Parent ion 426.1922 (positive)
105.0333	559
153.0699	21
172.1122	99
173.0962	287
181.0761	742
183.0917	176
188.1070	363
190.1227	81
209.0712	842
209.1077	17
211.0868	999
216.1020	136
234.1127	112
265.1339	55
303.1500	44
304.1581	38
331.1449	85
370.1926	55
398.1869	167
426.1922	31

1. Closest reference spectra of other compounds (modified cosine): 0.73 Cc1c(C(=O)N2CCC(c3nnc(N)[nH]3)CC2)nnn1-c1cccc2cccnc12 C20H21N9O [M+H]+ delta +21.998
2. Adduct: [M+H]+
3. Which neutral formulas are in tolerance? C19H30F3NO4S (+0.4 ppm), C25H23N5O2 (-0.6 ppm), C14H25F6N5O3 (-2.9 ppm), C22H24FN5O3 (-3.3 ppm), C14H25F2N7O6 (+3.5 ppm); 60 CHNOPSFCl formulas within 5 ppm
4. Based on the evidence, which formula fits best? C25H23N5O2
5. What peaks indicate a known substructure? 105.0333 = benzoyl
6. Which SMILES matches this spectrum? O=C(c1ccccc1)C1CCN(C(=O)c2nnn(-c3ccccc3)c2-n2cccc2)CC1
7. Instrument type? Orbitrap ID-X
8. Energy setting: NCE 20%
